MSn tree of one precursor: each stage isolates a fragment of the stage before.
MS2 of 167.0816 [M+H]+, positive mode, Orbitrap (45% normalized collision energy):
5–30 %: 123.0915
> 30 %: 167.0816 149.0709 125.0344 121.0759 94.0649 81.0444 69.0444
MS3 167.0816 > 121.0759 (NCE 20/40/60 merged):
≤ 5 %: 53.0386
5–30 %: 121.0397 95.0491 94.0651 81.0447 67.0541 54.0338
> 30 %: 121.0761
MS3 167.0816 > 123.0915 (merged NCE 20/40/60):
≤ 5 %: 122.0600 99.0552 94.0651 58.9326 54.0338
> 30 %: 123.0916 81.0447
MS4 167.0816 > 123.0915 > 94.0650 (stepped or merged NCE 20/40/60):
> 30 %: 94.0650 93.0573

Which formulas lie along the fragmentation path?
C8H11N2O2+ -(CH2O2)-> C7H9N2+
C8H11N2O2+ -(CO2)-> C7H11N2+ -(CH3N)-> C6H8N+
Q: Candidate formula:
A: C8H10N2O2
Q: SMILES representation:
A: c12c(C(=O)O)cnn1CCCC2
